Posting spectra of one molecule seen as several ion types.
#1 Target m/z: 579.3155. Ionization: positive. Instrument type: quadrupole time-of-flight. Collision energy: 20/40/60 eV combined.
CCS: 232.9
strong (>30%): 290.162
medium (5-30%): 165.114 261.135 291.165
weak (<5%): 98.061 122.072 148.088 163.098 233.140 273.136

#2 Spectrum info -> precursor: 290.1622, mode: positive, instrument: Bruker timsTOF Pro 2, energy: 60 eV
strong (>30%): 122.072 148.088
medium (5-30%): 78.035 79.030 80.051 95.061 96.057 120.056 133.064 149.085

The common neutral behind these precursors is 289.1541 from 579.3155 as [2M+H]+, 289.1549 from 290.1622 as [M+H]+.
Question: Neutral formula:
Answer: C14H19N5O2
Question: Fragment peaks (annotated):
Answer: from the [M+H]+ precursor, 148.088 C8H10N3+; 122.072 C6H8N3+; 95.061 C5H7N2+; 80.051 C5H6N+; 79.030 C4H3N2+
Question: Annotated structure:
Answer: O=C1CCC(C(=O)N2CCN(c3ncccn3)CC2)CN1
